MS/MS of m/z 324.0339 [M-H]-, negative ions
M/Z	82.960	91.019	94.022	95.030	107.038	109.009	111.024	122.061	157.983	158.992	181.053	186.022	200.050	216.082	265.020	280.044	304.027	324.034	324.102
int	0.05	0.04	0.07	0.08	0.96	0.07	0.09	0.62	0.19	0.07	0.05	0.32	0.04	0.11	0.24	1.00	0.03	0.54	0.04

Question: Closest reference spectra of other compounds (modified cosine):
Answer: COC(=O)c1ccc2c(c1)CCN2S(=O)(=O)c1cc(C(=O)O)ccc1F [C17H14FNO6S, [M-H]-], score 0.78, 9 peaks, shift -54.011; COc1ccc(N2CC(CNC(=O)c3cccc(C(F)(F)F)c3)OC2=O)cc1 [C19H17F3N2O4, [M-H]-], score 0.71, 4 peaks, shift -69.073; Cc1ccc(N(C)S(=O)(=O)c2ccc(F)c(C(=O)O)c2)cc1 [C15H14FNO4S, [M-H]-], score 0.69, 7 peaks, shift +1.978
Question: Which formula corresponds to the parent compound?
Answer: C14H12FNO5S
Question: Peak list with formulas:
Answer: 280.044 C13H11FNO3S-; 186.022 C7H8NO3S-; 122.061 C7H8NO-; 107.038 C6H5NO-; 95.030 C6H4F-
Question: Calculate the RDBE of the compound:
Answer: 9
Question: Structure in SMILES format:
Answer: COc1ccccc1NS(=O)(=O)c1cc(C(=O)O)ccc1F
Question: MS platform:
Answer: Orbitrap ID-X
Question: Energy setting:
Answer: stepped or merged NCE 20/30/60
